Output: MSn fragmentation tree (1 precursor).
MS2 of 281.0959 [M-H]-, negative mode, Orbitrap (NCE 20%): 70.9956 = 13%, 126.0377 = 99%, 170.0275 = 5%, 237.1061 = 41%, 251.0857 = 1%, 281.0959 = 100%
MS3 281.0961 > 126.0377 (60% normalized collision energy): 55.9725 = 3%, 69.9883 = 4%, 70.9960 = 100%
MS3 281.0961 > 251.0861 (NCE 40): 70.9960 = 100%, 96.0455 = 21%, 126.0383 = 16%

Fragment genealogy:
C13H17N2O3S- -(C7H9NO3)-> C6H8NS-
C13H17N2O3S- -(CH2O)-> C12H15N2O2S-
formula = C13H18N2O3S
smiles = CCc1nc(C)c(C(=O)N2CCC(C)(C(=O)O)C2)s1
